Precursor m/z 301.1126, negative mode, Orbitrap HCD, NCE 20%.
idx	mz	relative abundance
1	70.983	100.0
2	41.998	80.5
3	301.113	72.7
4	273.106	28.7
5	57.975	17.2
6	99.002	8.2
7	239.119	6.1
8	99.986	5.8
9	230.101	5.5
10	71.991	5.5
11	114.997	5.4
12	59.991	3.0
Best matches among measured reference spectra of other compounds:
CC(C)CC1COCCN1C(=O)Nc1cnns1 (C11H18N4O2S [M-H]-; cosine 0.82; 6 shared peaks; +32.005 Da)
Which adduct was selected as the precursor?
[M-H]-
Formulas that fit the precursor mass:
C15H18N4OS (-0.8 ppm), C11H21ClF2N2O3 (-3.3 ppm), C16H19N2O2P (+4.8 ppm); 20 CHNOPSFCl formulas within 5 ppm
From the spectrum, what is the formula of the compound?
C15H18N4OS
Product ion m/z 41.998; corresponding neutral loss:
C14H17N3S
Characteristic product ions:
41.998 = cyanate
Calc. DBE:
9
Connectivity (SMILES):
c1cc(C)cc(C2CCCN2C(=O)Nc2cnns2)c1C
